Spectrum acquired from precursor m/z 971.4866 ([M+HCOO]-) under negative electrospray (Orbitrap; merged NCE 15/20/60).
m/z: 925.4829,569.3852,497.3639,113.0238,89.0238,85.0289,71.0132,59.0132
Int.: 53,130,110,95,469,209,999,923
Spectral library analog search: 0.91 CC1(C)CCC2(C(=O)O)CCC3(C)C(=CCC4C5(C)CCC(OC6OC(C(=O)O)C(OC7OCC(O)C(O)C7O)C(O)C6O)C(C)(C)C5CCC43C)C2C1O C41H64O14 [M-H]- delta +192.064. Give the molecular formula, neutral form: C47H74O18. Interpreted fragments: 497.3639 C32H49O4-; 113.0238 C5H5O3-; 85.0289 C4H5O2-; 71.0132 C3H3O2-; 59.0132 C2H3O2-. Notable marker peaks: 113.0238 = hexuronic-acid or hexose ring fragment, 59.0132 = acetate or sugar cross-ring ion. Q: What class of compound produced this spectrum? Organic oxygen compounds > Organooxygen compounds. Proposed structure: CC1(C)CCC2(C(=O)O)CCC3(C)C(=CCC4C5(C)CCC(OC6OC(C(=O)OC7OC(CO)C(O)C(O)C7O)C(OC7OC(CO)C(O)C7O)C(O)C6O)C(C)(C)C5CCC43C)C2C1. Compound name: Chikusetsusaponin-Ib.
